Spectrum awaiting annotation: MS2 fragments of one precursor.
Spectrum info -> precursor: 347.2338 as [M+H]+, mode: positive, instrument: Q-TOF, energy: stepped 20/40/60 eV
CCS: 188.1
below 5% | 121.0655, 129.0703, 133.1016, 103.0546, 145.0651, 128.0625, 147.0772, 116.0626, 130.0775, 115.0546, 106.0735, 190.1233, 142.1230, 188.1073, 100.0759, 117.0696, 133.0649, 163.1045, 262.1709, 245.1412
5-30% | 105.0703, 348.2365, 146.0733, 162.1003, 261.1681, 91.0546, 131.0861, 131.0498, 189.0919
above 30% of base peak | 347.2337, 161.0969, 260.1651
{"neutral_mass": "346.2256", "formula": "C20H30N2O3", "rdbe": "7", "groups": "amide; methoxy; tertiary amine; benzene ring; morpholine", "smiles": "COc1cc(C2(C(=O)NCC(C)CN3CCOCC3)CC2)ccc1C"}
